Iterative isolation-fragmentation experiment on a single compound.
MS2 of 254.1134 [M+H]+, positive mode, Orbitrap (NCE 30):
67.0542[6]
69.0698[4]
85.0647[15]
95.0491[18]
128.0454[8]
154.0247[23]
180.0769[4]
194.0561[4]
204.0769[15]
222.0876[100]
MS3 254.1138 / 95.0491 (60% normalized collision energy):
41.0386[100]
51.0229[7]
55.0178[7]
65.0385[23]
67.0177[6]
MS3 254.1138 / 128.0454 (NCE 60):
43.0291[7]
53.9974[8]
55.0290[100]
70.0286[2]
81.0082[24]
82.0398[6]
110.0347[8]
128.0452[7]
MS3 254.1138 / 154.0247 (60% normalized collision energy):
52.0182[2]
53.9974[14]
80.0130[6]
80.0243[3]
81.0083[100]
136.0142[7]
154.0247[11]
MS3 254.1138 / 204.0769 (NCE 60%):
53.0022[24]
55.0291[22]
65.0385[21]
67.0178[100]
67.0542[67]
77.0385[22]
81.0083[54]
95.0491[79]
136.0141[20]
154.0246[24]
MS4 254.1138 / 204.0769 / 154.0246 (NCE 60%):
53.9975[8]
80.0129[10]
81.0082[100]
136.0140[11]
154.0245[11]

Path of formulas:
C11H16N3O4+, minus C5H9N3O3 gives C6H7O+
C11H16N3O4+, minus C7H10O2 gives C4H6N3O2+
C11H16N3O4+, minus C6H12O gives C5H4N3O3+
C11H16N3O4+, minus CH6O2 gives C10H10N3O2+
Formula	C11H15N3O4
Smiles	COC1(CC(=O)Nc2cc(C(=O)O)[nH]n2)CCC1
Name	5-[2-(1-methoxycyclobutyl)acetamido]-1H-pyrazole-3-carboxylic acid
